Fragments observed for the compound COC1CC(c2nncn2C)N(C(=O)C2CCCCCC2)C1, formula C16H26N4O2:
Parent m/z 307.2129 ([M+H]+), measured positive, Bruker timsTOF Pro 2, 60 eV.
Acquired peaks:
large [30-100%]: 84.0569 [C3H6N3+]
medium [5-30%]: 68.0509 [C4H6N+] / 100.0767 [C5H10NO+]
small [0-5%]: 97.1018 [C7H13+]
